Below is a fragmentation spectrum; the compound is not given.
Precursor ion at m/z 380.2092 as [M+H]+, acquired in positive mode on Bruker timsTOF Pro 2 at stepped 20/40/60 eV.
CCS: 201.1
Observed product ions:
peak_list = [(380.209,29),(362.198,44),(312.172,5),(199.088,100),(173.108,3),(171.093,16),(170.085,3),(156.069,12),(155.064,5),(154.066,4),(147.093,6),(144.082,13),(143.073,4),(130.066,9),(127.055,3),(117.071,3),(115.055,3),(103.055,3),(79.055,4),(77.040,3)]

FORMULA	C21H25N5O2
SMILES	O=C(NC1CC(Cn2cccn2)CC1O)c1ccc(C)c(-c2cnn(C)c2)c1
